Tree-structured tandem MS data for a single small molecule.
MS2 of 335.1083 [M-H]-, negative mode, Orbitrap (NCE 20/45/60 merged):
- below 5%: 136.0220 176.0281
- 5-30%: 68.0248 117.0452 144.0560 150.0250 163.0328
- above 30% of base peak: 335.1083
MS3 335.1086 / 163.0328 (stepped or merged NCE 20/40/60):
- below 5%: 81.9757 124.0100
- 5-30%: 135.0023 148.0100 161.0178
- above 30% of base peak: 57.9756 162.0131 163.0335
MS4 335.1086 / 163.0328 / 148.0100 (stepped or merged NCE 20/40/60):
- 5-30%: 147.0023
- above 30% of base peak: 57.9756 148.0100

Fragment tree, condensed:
C17H15N6S-, minus C9H8N4 gives C8H7N2S-, minus CH3 gives C7H4N2S-
Formula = C17H16N6S
Smiles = CCc1cc2c(NCc3ccc(-n4cncn4)cc3)ncnc2s1
